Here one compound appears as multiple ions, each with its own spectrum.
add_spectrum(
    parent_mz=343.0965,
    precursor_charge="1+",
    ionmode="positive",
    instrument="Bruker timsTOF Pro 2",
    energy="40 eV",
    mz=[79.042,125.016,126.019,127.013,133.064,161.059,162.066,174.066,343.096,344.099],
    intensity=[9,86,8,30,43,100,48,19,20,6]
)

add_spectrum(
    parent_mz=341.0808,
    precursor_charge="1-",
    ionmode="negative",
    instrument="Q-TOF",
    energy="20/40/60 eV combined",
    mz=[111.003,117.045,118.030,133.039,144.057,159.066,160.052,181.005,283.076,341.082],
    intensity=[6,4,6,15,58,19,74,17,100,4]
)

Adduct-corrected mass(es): 342.0892 from 343.0965 as [M+H]+; 342.0881 from 341.0808 as [M-H]-.
- Write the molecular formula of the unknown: C17H15ClN4O2
- Assign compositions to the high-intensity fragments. from the [M-H]- precursor, 181.005 C9H6ClO2-; 160.052 C8H6N3O-; 144.057 C8H6N3-; 118.030 C7H4NO-; 111.003 C6H4Cl-
- Putative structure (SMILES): c1cc(CNC(=O)COc2cccc(-n3cncn3)c2)ccc1Cl
